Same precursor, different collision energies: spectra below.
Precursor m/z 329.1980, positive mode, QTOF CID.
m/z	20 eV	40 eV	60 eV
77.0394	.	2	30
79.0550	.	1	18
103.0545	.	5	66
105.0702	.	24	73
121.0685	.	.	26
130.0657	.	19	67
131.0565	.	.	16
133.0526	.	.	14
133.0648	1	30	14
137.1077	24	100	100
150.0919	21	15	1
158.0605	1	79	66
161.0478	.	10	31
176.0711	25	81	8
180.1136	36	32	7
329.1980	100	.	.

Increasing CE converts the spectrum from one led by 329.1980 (C18H25N4O2+) to one led by 137.1077 (C8H13N2+).
Q: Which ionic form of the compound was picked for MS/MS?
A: [M+H]+
Q: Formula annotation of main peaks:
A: 180.1136 C9H14N3O+, 176.0711 C10H10NO2+, 158.0605 C10H8NO+, 150.0919 C9H12NO+, 137.1077 C8H13N2+, 133.0648 C9H9O+, 130.0657 C9H8N+, 105.0702 C8H9+
Q: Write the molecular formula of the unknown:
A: C18H24N4O2
Q: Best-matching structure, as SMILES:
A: Cc1nn(C)c(C)c1CCNC(=O)N1CCc2ccc(O)cc2C1
Q: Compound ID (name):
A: 7-hydroxy-N-[2-(1,3,5-trimethyl-1H-pyrazol-4-yl)ethyl]-1,2,3,4-tetrahydroisoquinoline-2-carboxamide
